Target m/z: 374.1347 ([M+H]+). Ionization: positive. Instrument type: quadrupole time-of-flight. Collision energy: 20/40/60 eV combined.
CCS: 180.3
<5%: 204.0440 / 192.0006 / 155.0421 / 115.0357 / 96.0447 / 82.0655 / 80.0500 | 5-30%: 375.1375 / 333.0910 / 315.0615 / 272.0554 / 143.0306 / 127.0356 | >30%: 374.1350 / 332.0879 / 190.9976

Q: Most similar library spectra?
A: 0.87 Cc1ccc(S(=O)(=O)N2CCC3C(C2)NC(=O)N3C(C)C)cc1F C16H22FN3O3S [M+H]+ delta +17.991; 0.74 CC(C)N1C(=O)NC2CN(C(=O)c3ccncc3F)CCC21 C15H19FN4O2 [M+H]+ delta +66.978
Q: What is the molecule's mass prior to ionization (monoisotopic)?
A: 373.1272
Q: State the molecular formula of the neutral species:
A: C16H21F2N3O3S
Q: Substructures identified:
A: sulfonamide, urea, benzene ring, piperidine, aryl fluoride
Q: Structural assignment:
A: Cc1cc(S(=O)(=O)N2CCC3C(C2)NC(=O)N3C(C)C)c(F)cc1F
Q: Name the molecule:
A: (3aR,7aS)-5-(2,4-difluoro-5-methylbenzenesulfonyl)-1-(propan-2-yl)-octahydro-1H-imidazo[4,5-c]pyridin-2-one
